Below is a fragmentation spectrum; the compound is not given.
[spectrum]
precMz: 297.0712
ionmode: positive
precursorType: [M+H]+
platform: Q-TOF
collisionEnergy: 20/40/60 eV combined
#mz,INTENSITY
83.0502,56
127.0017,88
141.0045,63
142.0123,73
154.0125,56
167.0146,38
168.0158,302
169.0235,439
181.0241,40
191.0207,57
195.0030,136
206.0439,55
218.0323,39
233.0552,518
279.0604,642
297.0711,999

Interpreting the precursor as [M+H]+ gives M = 297.0712 - 1.0073, i.e. 296.0639 Da.
The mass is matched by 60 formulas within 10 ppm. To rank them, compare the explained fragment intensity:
C13H13FN2O3S +2.8 ppm, 100%
C10H11F3N2O5 +6.5 ppm, 92%
C10H14F2N2O4S -1.0 ppm, 90%
C12H12N2O7 -1.8 ppm, 90%
C8H8F4N6O2 -1.9 ppm, 87%
On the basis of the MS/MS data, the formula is C13H13FN2O3S (+2.8 ppm; 8 rings and double bonds).
Interpreting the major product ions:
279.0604 C13H12FN2O2S+, loss of water (H2O)
233.0552 C12H10FN2S+, loss of CH4O3
191.0207 C10H6FNS+, loss of C3H8NO3
169.0235 C7H6FN2S+, loss of C6H8O3
168.0158 C7H5FN2S+, loss of C6H9O3
154.0125 C7H5FNS+, loss of C6H9NO3
83.0502 C5H7O+, loss of C8H7FN2O2S
Identified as 3-[(7-fluoro-1,3-benzothiazol-2-yl)amino]-4-hydroxycyclopentane-1-carboxylic acid (C13H13FN2O3S); SMILES: O=C(O)C1CC(O)C(Nc2nc3cccc(F)c3s2)C1
